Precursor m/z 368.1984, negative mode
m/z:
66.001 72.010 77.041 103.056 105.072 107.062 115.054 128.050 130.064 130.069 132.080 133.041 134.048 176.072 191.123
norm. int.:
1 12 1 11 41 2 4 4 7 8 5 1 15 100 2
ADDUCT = [M-H]-
CANDIDATE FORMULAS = C21H27N3O3 (+1.2 ppm), C11H25F2N9O3 (+2.3 ppm), C19H24FN7 (-5.5 ppm), C26H27NO (-9.7 ppm); 46 CHNOPSFCl formulas within 10 ppm
FORMULA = C21H27N3O3
PRECURSOR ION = C21H26N3O3-
FRAGMENTS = 176.072 C10H10NO2-, 134.048 C7H6N2O-, 105.072 C8H9-, 103.056 C8H7-, 72.010 C2H2NO2-
SMILES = CC(C)Cn1nc(C)c(CC(=O)N2Cc3ccccc3CC2C(=O)O)c1C
INSTRUMENT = Bruker timsTOF Pro 2
COLLISION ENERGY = 60 eV
CCS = 194.0
